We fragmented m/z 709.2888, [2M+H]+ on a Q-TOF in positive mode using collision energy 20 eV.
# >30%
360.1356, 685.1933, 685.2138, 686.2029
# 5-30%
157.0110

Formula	C17H23FN2O3S
Precursor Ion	C34H47F2N4O6S2+
Name	N-({1-[4-(4-fluorophenyl)but-3-enoyl]piperidin-2-yl}methyl)methanesulfonamide
Smiles	CS(=O)(=O)NCC1CCCCN1C(=O)CC=Cc1ccc(F)cc1
